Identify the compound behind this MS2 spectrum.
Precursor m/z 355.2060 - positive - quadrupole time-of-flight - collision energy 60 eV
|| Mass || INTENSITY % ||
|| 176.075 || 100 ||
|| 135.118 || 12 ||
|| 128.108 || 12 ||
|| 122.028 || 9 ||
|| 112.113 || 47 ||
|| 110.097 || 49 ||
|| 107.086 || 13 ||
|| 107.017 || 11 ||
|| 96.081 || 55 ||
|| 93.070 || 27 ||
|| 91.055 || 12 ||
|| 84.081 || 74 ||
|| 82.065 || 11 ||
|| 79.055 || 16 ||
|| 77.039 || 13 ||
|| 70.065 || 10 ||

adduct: [M+H]+
formula: C18H30N2O3S
smiles: CC(C)C(C(=O)NC1CC2CC1C1CCCC21)N1CCCS1(=O)=O
name: 2-(1,1-dioxo-1lambda6,2-thiazolidin-2-yl)-3-methyl-N-{tricyclo[5.2.1.0,2,6]decan-8-yl}butanamide
